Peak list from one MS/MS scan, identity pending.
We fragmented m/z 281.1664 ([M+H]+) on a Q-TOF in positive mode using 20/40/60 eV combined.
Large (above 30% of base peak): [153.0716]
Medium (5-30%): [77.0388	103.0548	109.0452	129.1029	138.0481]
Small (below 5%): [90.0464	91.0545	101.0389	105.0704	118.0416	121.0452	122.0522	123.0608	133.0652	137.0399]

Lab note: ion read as [M+H]+, so M = 281.1664 - 1.0073 = 280.1591 Da.
12 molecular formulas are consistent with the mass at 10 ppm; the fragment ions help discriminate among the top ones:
C15H21FN2O2 +1.5 ppm, 99%
C10H22ClFN6 +4.5 ppm, 67%
C18H20N2O +5.6 ppm, 25%
C8H18F2N8O +7.0 ppm, 74%
C15H21FN2O2 (+1.5 ppm, RDBE 6) gives the best fit to the product ions.
Subformula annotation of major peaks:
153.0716 C9H10FO+, loss of C6H12N2O
138.0481 C8H7FO+, loss of C7H15N2O
129.1029 C6H13N2O+, loss of C9H9FO
109.0452 C7H6F+, loss of C8H16N2O2; fluorobenzyl
77.0388 C6H5+, loss of C9H17FN2O2; phenyl
Structural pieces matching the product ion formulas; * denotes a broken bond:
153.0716 *C(C)c1ccc(OC)c(F)c1
129.1029 *NC(=O)NC1CCCC1
It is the C15H21FN2O2 compound drawn as COc1ccc(C(C)NC(=O)NC2CCCC2)cc1F.
